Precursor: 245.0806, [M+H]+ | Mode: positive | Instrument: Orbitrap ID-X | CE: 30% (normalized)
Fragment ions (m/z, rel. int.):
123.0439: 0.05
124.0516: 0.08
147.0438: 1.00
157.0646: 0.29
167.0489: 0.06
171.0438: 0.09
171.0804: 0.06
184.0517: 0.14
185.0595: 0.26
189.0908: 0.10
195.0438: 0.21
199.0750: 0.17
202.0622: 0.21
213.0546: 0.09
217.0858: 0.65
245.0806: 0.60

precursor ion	C14H13O4+
formula	C14H12O4
rdbe	9
smiles	COc1cc(C=Cc2ccc(O)cc2)oc(=O)c1
name	6-[2-(4-Hydroxyphenyl)ethenyl]-4-methoxypyran-2-one
reported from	Alpinia roxburghii, Alpinia blepharocalyx
